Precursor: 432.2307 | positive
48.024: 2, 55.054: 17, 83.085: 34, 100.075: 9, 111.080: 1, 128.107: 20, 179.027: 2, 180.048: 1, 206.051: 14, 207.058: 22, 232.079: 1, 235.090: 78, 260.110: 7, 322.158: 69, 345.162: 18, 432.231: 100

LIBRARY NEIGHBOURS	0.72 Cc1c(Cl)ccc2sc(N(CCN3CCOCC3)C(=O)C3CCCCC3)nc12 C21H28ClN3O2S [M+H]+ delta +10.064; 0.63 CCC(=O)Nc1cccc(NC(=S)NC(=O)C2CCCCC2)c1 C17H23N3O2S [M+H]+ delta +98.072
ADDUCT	[M+H]+
FORMULA	C23H33N3O3S
SMILES	CCOc1cccc2sc(N(CCCN3CCOCC3)C(=O)C3CCCCC3)nc12
INSTRUMENT	Orbitrap ID-X
COLLISION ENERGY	stepped or merged NCE 20/30/60
